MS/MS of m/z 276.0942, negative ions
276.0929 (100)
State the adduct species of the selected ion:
[M-H]-
Possible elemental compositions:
C17H12FN3 (-0.2 ppm), C10H20N3O2PS (+0.3 ppm), C9H16FN5O2S (+2.2 ppm), C8H15N5O6 (-2.7 ppm), C7H18F2N3O4P (+4.2 ppm); 11 CHNOPSFCl formulas within 5 ppm
Candidate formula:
C17H12FN3
Instrument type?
Orbitrap ID-X
CE:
NCE 20%
